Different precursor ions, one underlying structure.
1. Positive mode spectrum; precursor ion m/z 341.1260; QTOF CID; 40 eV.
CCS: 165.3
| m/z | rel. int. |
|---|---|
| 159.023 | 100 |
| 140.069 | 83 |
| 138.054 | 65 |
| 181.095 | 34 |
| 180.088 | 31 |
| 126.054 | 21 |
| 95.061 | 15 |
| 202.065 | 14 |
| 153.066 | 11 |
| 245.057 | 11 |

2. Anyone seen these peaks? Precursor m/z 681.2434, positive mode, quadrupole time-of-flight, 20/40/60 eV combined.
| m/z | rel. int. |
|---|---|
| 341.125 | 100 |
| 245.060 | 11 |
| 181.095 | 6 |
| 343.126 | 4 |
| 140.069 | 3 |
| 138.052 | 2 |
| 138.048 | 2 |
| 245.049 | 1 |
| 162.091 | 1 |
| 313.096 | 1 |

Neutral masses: 340.1187 from 341.1260 as [M+H]+; 340.1181 from 681.2434 as [2M+H]+.
What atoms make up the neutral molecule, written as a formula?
C12H19F3N4O2S
Write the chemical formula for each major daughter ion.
from the [M+H]+ precursor, 181.095 C7H12F3N2+, 159.023 C5H7N2O2S+, 140.069 C5H9F3N+, 138.054 C5H7F3N+, 126.054 C4H7F3N+
Give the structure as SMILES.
Cc1nc(S(=O)(=O)N2CCCN(CC(F)(F)F)CC2)cn1C
